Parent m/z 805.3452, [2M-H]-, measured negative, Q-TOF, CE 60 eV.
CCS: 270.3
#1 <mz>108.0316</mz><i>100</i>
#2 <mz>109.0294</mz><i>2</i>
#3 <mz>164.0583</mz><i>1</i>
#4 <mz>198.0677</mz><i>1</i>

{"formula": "C21H21N7O2", "fragments": "108.0316 C3H2N5-", "rdbe": "15", "groups": "amide, aniline nitrogen, benzene ring", "smiles": "CC(Nc1ccc(NC(=O)CCc2nc(-c3nnc[nH]3)no2)cc1)c1ccccc1"}
